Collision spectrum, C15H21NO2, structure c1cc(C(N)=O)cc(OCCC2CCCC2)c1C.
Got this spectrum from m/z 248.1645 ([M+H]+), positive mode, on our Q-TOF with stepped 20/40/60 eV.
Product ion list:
| m/z | rel. int. | ion |
|---|---|---|
| 77.039 | 4 | C6H5+ |
| 79.055 | 4 | C6H7+ |
| 81.071 | 5 | C6H9+ |
| 91.055 | 16 | C7H7+ |
| 94.042 | 13 |  |
| 97.102 | 19 | C7H13+ |
| 107.050 | 7 | C7H7O+ |
| 109.065 | 100 | C7H9O+ |
| 135.045 | 5 | C8H7O2+ |
| 152.071 | 12 | C8H10NO2+ |
| 205.159 | 10 | C14H21O+ |
| 231.138 | 5 | C15H19O2+ |
| 248.165 | 57 | C15H22NO2+ |
